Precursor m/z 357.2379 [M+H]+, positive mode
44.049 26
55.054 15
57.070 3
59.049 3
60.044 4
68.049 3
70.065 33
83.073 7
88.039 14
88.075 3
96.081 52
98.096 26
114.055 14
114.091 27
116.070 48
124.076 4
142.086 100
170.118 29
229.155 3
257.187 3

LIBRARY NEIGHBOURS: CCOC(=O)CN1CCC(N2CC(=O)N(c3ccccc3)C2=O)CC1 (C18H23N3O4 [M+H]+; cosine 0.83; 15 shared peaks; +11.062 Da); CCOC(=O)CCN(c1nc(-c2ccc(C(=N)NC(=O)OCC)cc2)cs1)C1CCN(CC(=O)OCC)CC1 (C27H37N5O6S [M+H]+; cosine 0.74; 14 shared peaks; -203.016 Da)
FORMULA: C18H32N2O5
SMILES: CCOC(=O)CN1CCC(OC2CC(NC(=O)OC(C)(C)C)C2)CC1
INSTRUMENT: Orbitrap ID-X
COLLISION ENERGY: NCE 60
